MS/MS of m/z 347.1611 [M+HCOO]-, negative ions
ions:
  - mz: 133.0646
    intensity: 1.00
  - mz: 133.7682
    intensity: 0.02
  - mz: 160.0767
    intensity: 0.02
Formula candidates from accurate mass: C17H22N2O3 (-0.5 ppm), C10H22N8OS (-2.8 ppm), C12H25F3N2OS (-3.5 ppm), C14H23FN2O4 (-4.3 ppm), C10H19FN8O2 (+4.6 ppm); 23 CHNOPSFCl formulas within 10 ppm
What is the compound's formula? C17H22N2O3
Loss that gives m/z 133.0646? C9H14N2O4
Can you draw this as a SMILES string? Cc1c(CNC(=O)NC2CC(CCO)C2)oc2ccccc12
Which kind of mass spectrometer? Bruker timsTOF Pro 2
Energy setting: 60 eV
Collision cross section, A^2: 188.6
